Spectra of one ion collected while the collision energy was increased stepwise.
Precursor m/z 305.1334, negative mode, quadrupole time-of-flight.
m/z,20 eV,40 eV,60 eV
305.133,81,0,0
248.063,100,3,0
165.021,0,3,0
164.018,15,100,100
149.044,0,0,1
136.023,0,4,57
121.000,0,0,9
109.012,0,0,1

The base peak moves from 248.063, C12H12N2O2S-, at the lowest energy to 164.018, C8H6NOS-, at the highest.
Give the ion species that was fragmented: [M-H]-
MS2 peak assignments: 248.063 C12H12N2O2S-; 164.018 C8H6NOS-; 136.023 C7H6NS-
Formula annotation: C16H22N2O2S
Q: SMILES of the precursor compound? Cc1cc(SC(C)(C)C)ccc1NC(=O)C1CCC(=O)N1
Title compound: N-[4-(tert-butylsulfanyl)-2-methylphenyl]-5-oxopyrrolidine-2-carboxamide
